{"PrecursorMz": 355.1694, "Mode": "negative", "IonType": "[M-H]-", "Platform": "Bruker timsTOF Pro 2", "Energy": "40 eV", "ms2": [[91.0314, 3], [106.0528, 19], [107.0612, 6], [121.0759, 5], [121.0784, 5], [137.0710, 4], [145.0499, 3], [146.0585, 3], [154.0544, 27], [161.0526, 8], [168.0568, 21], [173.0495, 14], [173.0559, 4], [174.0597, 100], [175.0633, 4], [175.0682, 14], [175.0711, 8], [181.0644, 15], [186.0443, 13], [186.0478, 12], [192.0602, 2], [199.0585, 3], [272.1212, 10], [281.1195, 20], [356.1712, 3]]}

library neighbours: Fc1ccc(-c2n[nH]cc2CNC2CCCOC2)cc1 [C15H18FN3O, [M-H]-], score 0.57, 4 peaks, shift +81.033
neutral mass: 356.1761
candidate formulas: C15H30FO6P (+0.8 ppm), C18H21FN6O (+1.7 ppm), C18H29FN2S2 (+3.0 ppm), C18H29O5P (+4.0 ppm), C18H24N6S (-4.6 ppm); 56 CHNOPSFCl formulas within 10 ppm
formula: C18H21FN6O
precursor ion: C18H20FN6O-
fragments: 272.1212 C15H15FN3O-, 186.0478 C10H5FN3-, 175.0682 C10H8FN2-, 174.0597 C10H7FN2-, 168.0568 C10H6N3-, 161.0526 C9H6FN2-, 121.0759 C7H9N2-, 107.0612 C6H7N2-
smiles: COC1CN(Cc2c[nH]nc2-c2ccccc2F)CC1c1cn(C)nn1
